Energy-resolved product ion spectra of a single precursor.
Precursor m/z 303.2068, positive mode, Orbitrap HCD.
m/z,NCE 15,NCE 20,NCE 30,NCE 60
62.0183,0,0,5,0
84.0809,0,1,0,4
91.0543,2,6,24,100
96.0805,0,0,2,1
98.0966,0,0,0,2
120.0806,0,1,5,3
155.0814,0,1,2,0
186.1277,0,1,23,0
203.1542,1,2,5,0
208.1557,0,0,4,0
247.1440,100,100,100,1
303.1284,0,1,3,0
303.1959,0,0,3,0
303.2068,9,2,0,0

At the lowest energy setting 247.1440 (C14H19N2O2+) is the base peak; at the highest, 91.0543 (C7H7+) is.
ADDUCT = [M+H]+
FRAGMENTS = 247.1440 C14H19N2O2+, 186.1277 C13H16N+, 91.0543 C7H7+
FORMULA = C18H26N2O2
SMILES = CC(C)(C)OC(=O)N1CCCC12CN(Cc1ccccc1)C2
